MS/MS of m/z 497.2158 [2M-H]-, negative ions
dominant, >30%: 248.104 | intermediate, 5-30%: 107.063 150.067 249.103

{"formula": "C12H15N3O3", "fragments": "248.104 C12H14N3O3-, 150.067 C7H8N3O-, 107.063 C6H7N2-", "rdbe": "7", "smiles": "CCc1ncncc1C(=O)NCC1(C(=O)O)CC1", "instrument": "Bruker timsTOF Pro 2", "collision_energy": "20/40/60 eV combined", "ccs": "213.4"}
